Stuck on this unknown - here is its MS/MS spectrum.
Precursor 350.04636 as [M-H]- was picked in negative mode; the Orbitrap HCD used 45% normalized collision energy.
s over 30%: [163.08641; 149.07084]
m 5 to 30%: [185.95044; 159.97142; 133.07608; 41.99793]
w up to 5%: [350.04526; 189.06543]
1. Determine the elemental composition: C16H15Cl2N3O2
2. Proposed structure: O=C(Cn1cnc2c(c1=O)CCCC2)Nc1ccc(Cl)c(Cl)c1
3. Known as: N-(3,4-dichlorophenyl)-2-(4-oxo-3,4,5,6,7,8-hexahydroquinazolin-3-yl)acetamide
